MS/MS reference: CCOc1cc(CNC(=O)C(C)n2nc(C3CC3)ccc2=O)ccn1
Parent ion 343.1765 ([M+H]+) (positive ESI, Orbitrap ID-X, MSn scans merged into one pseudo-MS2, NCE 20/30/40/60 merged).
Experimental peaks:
MAJOR, > 30 % at m/z 163.0865 [C9H11N2O+] 191.0813 [C10H11N2O2+].
MODERATE, 5–30 % at m/z 65.0385 92.0493 [C6H6N+] 93.0572 [C6H7N+] 121.0521 [C7H7NO+] 137.0708 [C7H9N2O+] 343.1760 [C18H23N4O3+].
